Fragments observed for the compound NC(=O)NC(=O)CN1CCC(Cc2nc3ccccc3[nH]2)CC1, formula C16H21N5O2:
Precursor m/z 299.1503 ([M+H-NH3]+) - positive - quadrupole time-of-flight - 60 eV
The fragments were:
199.1251 | 141
183.0914 | 187
171.0932 | 250
169.0772 | 253
145.0769 | 349
132.0685 | 960
131.0613 | 572
96.0811 | 999
94.0656 | 346
92.0498 | 165
81.0575 | 206
80.0496 | 152
